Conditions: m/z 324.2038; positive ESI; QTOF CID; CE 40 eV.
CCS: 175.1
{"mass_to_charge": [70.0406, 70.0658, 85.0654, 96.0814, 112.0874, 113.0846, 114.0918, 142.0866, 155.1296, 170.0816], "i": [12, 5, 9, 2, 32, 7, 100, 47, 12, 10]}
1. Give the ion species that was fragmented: [M+H]+
2. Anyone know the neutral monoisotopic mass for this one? 323.1957
3. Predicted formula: C15H25N5O3
4. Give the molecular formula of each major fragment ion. 142.0866 C7H12NO2+; 114.0918 C6H12NO+; 112.0874 C5H10N3+
5. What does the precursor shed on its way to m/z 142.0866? C8H14N4O
6. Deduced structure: CC(C)n1cnnc1CN(C)C(=O)CN1CCCCC(O)C1=O
